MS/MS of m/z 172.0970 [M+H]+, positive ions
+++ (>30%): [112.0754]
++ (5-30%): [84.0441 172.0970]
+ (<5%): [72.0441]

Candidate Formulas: C8H13NO3 (+1.1 ppm)
Formula: C8H13NO3
Smiles: CCN1C(=O)CCC1CC(=O)O
Instrument: Orbitrap ID-X
Collision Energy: NCE 30%
